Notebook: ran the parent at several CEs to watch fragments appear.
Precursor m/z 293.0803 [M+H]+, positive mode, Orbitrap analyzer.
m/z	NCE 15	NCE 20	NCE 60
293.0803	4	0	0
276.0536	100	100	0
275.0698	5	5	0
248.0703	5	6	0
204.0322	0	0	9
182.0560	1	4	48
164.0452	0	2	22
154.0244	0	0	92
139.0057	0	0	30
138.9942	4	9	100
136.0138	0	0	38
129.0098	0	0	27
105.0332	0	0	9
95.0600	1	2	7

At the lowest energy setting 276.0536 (C13H11ClN3O2+) is the base peak; at the highest, 138.9942 (C7H4ClO+) is.
Annotate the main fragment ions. 276.0536 C13H11ClN3O2+; 164.0452 C7H6N3O2+; 138.9942 C7H4ClO+; 136.0138 C5H2N3O2+. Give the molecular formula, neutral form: C13H13ClN4O2. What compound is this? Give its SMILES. c1cc(Cl)ccc1C(=O)Nc1cn(CC)nc1C(N)=O.
